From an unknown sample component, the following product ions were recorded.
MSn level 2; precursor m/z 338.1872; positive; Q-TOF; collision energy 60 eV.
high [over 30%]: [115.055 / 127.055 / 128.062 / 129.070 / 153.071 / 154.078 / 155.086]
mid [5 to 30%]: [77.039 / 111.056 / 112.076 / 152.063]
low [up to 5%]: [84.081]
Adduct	[M+H]+
Formula	C20H23N3O2
Smiles	Cc1nnc(C2CN(CCc3ccc4ccccc4c3)CC(C)O2)o1
Name	(2R,6R)-2-methyl-6-(5-methyl-1,3,4-oxadiazol-2-yl)-4-[2-(naphthalen-2-yl)ethyl]morpholine
